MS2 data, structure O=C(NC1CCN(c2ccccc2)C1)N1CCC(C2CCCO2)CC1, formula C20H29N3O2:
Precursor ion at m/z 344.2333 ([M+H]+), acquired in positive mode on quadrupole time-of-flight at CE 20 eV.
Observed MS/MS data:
(344.234, 100) [C20H30N3O2+]
(189.103, 86) [C11H13N2O+]
(156.139, 72) [C9H18NO+]
(182.118, 3) [C10H16NO2+]
(138.128, 2) [C9H16N+]
CCS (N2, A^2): 191.0
